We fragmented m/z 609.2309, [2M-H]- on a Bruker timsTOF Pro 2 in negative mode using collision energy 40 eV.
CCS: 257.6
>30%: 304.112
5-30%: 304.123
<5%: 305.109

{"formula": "C15H19N3O2S"}
